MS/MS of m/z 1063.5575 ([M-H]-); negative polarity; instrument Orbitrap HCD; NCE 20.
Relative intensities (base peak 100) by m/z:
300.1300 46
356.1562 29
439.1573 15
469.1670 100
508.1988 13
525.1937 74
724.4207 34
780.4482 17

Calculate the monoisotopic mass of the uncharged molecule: 1064.5641
Anyone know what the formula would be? C50H80N8O17
What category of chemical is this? Carboxylic acids and derivatives / Amino acids, peptides, and analogues
Assign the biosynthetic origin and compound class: Amino acids and Peptides; Oligopeptides; Cyclic peptides
Which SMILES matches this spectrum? C1(O)CC2C(=O)NC(C(O)C(O)c3ccc(O)cc3)C(=O)NC(C(O)CC(N)=O)C(=O)N3CCC(O)C3C(=O)NC(O)C(O)CC(NC(=O)CCCCCCCCC(C)CC(C)CC)C(=O)NC(C(C)O)C(=O)N2C1
What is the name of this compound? Pneumocandin B0
What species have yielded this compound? Glarea lozoyensis
